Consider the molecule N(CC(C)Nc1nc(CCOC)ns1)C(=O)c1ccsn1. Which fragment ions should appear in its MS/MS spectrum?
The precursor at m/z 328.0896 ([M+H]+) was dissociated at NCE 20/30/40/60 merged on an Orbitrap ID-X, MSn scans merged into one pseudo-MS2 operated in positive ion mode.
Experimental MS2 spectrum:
large:
56.979 83.990 111.985 129.996 169.043 328.090
medium:
128.028 310.079
